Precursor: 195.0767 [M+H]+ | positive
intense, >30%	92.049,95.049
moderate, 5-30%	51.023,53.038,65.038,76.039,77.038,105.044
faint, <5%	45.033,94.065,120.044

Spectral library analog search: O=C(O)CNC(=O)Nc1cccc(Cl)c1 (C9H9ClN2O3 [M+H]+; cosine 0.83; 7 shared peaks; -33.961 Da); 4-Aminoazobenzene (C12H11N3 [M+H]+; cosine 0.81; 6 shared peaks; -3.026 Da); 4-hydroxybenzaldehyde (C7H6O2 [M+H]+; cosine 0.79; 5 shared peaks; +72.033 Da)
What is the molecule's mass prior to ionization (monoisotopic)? 194.0691
Possible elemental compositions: C9H10N2O3 (+1.4 ppm), C7H12F2N2S (+2.6 ppm), C6H11FN2O4 (-4.4 ppm)
Molecular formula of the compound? C9H10N2O3
What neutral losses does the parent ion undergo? C2H5NO2 (glycine) to 120.044
Which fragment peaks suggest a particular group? 77.038 = phenyl
Molecular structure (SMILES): O=C(O)CNC(=O)Nc1ccccc1
Substance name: [(anilinocarbonyl)amino]acetic acid
Which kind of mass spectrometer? Orbitrap ID-X
Energy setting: NCE 60
